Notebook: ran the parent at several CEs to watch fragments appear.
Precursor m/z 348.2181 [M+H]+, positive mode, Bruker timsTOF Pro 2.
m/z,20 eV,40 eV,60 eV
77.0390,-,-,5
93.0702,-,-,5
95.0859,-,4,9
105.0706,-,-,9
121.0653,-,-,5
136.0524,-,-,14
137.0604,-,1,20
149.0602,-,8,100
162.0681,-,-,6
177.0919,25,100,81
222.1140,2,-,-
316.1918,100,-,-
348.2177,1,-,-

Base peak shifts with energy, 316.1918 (C19H26NO3+) first, then 149.0602 (C9H9O2+) at the top of the ramp.
So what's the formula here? C20H29NO4. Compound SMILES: c1cc2c(cc1C(C)(C)C(=O)NCC1(OC)CCCCC1)OCCO2.
